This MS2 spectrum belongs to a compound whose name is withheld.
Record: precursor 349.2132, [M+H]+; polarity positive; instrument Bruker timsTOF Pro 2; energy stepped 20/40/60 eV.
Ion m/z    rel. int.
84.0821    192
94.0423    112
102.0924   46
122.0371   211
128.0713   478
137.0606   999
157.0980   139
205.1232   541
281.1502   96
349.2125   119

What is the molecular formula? C19H28N2O4
Contained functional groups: alcohol, methoxy, urea, benzene ring, piperidine
SMILES: COc1ccc(CNC(=O)N2CCCC(O)C2)cc1OC1CCCC1
